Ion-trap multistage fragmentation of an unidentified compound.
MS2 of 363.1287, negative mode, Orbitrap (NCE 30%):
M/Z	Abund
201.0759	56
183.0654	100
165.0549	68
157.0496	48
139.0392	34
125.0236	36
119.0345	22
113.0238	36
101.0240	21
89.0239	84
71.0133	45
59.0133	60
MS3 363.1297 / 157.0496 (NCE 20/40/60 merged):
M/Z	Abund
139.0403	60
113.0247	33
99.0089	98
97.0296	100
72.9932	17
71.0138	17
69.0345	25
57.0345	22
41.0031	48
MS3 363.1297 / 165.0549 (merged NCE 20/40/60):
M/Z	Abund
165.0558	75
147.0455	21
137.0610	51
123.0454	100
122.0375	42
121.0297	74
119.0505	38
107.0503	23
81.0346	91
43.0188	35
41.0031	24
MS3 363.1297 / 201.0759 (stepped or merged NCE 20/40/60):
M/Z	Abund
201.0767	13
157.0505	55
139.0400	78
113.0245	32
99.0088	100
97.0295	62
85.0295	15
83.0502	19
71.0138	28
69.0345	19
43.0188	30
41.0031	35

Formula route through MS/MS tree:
C15H23O10-, minus C8H14O6 gives C7H9O4-
C15H23O10-, minus C6H14O7 gives C9H9O3-
C15H23O10-, minus C6H10O5 gives C9H13O5-
- What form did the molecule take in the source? [M-H]-
- Molecular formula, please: C15H24O10
- Is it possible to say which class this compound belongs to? Lipids and lipid-like molecules > Prenol lipids > Terpene glycosides
- NP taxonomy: Terpenoids; Monoterpenoids
- Any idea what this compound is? Harpagide
- Please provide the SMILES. CC1(O)CC(O)C2(O)C=COC(OC3OC(CO)C(O)C(O)C3O)C12
- Natural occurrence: Scrophularia ningpoensis, Harpagophytum procumbens, Ajuga reptans and 71 more
